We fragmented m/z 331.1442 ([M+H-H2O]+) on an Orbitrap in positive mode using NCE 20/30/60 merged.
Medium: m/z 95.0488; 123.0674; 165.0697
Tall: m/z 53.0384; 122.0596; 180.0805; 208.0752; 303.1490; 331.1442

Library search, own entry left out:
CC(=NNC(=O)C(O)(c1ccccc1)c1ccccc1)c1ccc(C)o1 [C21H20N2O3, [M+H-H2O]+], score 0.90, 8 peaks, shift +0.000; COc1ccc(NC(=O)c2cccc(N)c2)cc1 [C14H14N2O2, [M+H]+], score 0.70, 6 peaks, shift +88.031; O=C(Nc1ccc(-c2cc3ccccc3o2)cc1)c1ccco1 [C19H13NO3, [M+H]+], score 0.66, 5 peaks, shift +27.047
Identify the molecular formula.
C21H20N2O3
Fragmentation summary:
303.1490 C20H19N2O+; 122.0596 C7H8NO+; 95.0488 C6H7O+
Propose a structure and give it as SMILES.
CCOc1cccc(C=NNC(=O)COc2ccc3ccccc3c2)c1
Putative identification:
N'-(3-ethoxybenzylidene)-2-(2-naphthyloxy)acetohydrazide
